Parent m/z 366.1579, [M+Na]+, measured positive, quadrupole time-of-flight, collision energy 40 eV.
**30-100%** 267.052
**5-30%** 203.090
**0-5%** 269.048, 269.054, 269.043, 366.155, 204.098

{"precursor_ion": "C14H25N5NaO3S+", "fragments": "267.052 C8H12N4NaO3S+", "formula": "C14H25N5O3S", "rdbe": "5", "groups": "methoxy; sulfonamide", "smiles": "COCc1nc2n(n1)CCCC2NS(=O)(=O)N1CCCCCC1"}
